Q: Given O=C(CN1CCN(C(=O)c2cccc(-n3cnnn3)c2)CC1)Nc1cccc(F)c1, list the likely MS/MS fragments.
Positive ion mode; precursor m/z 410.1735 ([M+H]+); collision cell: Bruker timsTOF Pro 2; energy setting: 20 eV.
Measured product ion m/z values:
up to 5%: 117.045 236.120 238.078 339.125
5 to 30%: 99.092 188.083 382.166 410.174
over 30%: 145.040 243.125
